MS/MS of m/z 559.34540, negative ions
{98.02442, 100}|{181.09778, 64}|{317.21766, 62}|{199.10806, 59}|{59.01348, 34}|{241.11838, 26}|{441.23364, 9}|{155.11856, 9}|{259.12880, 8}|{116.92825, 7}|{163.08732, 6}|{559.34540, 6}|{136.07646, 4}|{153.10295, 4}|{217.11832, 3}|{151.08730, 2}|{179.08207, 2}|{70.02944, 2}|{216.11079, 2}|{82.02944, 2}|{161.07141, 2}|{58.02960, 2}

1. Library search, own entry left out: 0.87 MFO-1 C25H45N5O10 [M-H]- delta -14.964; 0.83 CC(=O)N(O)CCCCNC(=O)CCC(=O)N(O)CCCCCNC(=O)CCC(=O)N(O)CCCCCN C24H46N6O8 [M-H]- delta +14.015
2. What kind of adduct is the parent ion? [M-H]-
3. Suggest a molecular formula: C25H48N6O8
4. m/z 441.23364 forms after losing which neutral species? C5H14N2O
5. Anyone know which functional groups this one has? amide; primary amine
6. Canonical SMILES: ON(CCCCCNC(=O)CCC(=O)N(O)CCCCCN)C(=O)CCC(=O)NCCCCCN(O)C(C)=O
7. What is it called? deferoxamine
8. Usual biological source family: Streptomycetaceae
9. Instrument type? Orbitrap ID-X
10. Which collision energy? stepped or merged NCE 20/30/60
